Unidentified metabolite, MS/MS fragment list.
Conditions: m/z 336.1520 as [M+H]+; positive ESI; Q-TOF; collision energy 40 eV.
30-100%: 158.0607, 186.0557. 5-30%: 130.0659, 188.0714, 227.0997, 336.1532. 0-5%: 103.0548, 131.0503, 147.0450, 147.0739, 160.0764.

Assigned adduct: [M+H]+. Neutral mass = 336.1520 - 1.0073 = 335.1447 Da.
For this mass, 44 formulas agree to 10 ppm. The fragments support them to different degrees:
C17H19F2N3O2 +0.6 ppm, 100%
C18H23FNO2P -1.0 ppm, 100%
C10H19F2N9S -1.5 ppm, 100%
C12H17N9O3 -2.1 ppm, 100%
C14H20F3N3O3 -2.8 ppm, 100%
Peak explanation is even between C17H19F2N3O2 and C12H17N9O3. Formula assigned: C17H19F2N3O2 (+0.6 ppm, RDBE 9).
Candidate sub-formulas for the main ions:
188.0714 C11H10NO2+, loss of C6H10F2N2
186.0557 C11H8NO2+, loss of C6H12F2N2
Cleavage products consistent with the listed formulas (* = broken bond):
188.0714 *C(=O)c1ccc(-c2ccco2)nc1C
186.0557 *C(=O)c1ccc(-c2ccco2)nc1C
Solution: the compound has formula C17H19F2N3O2 and SMILES Cc1nc(-c2ccco2)ccc1C(=O)N1CCN(CC(F)F)CC1.
